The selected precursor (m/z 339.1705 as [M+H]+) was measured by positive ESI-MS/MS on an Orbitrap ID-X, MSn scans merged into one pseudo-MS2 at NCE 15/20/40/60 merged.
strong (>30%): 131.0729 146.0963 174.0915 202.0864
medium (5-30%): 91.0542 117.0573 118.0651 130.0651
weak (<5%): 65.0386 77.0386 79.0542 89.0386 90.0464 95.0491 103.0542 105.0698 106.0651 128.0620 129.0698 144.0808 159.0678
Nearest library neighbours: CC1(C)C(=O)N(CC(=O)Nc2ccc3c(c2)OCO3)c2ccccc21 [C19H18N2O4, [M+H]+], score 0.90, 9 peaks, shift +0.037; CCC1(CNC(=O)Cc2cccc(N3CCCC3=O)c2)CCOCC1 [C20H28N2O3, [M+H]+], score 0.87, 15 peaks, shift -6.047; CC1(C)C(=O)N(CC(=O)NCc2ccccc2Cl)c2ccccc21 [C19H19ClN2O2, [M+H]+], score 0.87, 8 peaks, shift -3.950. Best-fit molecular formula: C20H22N2O3. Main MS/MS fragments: 202.0864 C12H12NO2+; 174.0915 C11H12NO+; 146.0963 C10H12N+; 131.0729 C9H9N+; 118.0651 C8H8N+. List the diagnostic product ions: 91.0542 = benzyl/tropylium. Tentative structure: O=C1CCCc2ccccc2N1CC(=O)NCCOc1ccccc1.
